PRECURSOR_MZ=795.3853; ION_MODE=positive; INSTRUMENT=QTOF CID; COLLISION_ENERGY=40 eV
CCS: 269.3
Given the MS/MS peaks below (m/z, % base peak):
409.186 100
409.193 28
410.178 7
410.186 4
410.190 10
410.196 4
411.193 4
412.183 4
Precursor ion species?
[2M+Na]+
Monoisotopic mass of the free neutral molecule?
386.1988
Formula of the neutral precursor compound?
C17H30N4O4S
